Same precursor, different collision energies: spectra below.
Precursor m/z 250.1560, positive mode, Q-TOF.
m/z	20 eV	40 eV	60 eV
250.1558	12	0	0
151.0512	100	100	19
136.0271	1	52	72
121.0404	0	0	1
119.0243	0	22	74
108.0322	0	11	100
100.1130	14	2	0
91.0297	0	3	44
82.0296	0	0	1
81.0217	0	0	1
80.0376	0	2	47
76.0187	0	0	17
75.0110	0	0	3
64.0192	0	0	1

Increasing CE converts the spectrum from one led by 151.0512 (C7H7N2O2+) to one led by 108.0322 (C5H4N2O+).
Question: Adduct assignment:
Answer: [M+H]+
Question: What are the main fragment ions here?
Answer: 151.0512 C7H7N2O2+; 136.0271 C6H4N2O2+; 119.0243 C6H3N2O+; 108.0322 C5H4N2O+; 100.1130 C6H14N+; 91.0297 C5H3N2+; 80.0376 C4H4N2+; 76.0187 C5H2N+
Question: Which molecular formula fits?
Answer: C13H19N3O2
Question: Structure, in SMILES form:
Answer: O(C)c1ccc(NC(=O)N2CCCC(C)C2)cn1
